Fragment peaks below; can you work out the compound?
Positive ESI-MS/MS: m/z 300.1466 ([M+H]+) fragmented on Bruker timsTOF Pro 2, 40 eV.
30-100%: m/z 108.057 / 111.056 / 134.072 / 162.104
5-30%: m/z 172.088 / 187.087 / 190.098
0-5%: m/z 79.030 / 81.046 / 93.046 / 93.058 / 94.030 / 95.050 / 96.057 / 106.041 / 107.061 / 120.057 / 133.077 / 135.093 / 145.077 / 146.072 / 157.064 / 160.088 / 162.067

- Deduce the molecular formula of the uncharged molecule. C15H17N5O2
- Molecular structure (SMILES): O=C(Nc1ncccc1O)C1CCN(c2cnccn2)CC1
- Identity: N-(3-hydroxypyridin-2-yl)-1-(pyrazin-2-yl)piperidine-4-carboxamide
